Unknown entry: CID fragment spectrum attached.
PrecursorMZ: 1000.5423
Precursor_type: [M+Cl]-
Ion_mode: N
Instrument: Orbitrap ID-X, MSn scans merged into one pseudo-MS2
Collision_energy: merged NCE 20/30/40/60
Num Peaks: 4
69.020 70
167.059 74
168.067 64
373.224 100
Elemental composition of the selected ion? C52H79ClN5O12-. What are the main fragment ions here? 69.020 CHN4-. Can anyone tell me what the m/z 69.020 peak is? CHN4-. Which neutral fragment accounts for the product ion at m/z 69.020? C51H78ClNO12. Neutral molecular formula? C52H79N5O12. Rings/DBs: 16. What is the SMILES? COC1CC2CCC(C)C(O)(O2)C(=O)C(=O)N2CCCCC2C(=O)OC(C(C)CC2CCC(n3ncnn3)C(OC)C2)CC(=O)C(C)C=C(C)C(O)C(OC)C(=O)C(C)CC(C)C=CC=CC=C1C. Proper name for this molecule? 42-(2-Tetrazolyl)rapamycin.
